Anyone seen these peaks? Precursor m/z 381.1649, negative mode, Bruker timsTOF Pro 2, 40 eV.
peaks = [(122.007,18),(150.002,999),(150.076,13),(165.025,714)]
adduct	[M-H]-
candidate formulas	C13H26F4N2O6 (-1.4 ppm), C22H26N2O2S (+1.8 ppm), C9H23ClF4N10 (-2.6 ppm), C20H28FO4P (+3.3 ppm), C14H23ClN10O (-6.0 ppm); 90 CHNOPSFCl formulas within 10 ppm
formula	C22H26N2O2S
fragments	165.025 C8H7NOS-; 150.002 C7H4NOS-
name	2-[(4-acetamidophenyl)sulfanyl]-N-[1-(5,6,7,8-tetrahydronaphthalen-2-yl)ethyl]acetamide
smiles	CC(=O)Nc1ccc(SCC(=O)NC(C)c2ccc3c(c2)CCCC3)cc1
